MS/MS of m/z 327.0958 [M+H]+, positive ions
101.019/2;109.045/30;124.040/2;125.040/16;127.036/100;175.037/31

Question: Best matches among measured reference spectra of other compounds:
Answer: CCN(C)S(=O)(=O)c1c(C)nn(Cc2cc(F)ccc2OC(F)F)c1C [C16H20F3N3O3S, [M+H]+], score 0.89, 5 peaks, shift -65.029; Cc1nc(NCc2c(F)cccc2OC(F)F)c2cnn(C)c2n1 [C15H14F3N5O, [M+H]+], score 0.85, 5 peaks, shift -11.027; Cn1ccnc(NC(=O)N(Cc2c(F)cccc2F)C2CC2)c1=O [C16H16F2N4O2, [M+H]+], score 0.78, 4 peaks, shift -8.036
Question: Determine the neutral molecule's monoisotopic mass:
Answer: 326.0878
Question: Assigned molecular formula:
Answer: C15H13F3N2O3
Question: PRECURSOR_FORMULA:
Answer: C15H14F3N2O3+
Question: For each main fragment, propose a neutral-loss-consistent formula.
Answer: 175.037 C8H6F3O+; 127.036 C7H5F2+; 109.045 C7H6F+
Question: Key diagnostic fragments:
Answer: 109.045 = fluorobenzyl
Question: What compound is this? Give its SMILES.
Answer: O=c1c2c(ncn1Cc1cc(F)ccc1OC(F)F)CCOC2
Question: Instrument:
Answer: Bruker timsTOF Pro 2
Question: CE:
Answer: 40 eV
Question: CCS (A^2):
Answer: 168.1
